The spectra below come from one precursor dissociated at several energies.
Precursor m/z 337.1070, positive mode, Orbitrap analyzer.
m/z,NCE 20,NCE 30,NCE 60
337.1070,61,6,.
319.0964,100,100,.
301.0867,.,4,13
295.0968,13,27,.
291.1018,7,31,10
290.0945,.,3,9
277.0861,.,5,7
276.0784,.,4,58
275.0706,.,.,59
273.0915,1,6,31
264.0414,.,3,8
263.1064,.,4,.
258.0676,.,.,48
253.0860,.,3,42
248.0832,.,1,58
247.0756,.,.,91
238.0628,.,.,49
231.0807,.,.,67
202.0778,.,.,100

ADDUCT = [M+H]+
FRAGMENTS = 319.0964 C20H15O4+; 301.0867 C20H13O3+; 295.0968 C18H15O4+; 291.1018 C19H15O3+; 276.0784 C18H12O3+; 275.0706 C18H11O3+; 273.0915 C19H13O2+; 258.0676 C18H10O2+
FORMULA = C20H16O5
SMILES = COc1cccc2c1C(=O)c1ccc3c(c1C2=O)C(=O)CC(C)(O)C3
NAME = 8-O-methyltetrangomycin
MAIN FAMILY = Streptomycetaceae
